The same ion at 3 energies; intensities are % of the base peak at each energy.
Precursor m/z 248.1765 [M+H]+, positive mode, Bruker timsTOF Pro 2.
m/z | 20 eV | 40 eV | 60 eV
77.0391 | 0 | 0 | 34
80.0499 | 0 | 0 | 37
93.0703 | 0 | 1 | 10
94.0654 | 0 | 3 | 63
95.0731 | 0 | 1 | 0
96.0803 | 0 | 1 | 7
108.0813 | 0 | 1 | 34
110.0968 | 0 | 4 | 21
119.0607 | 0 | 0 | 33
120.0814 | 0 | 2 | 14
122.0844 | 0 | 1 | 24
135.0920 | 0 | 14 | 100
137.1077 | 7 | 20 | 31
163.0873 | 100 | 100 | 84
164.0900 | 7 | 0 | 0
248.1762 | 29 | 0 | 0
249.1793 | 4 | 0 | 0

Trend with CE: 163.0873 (C9H11N2O+) dominant early, 135.0920 (C8H11N2+) dominant late.
- Which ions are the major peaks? 163.0873 C9H11N2O+, 137.1077 C8H13N2+, 135.0920 C8H11N2+, 122.0844 C7H10N2+, 120.0814 C8H10N+, 119.0607 C7H7N2+, 108.0813 C7H10N+, 94.0654 C6H8N+
- Elemental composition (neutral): C14H21N3O
- Structure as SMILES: Cc1cc(C)c(NC(=O)NC2CCCC2)c(C)n1
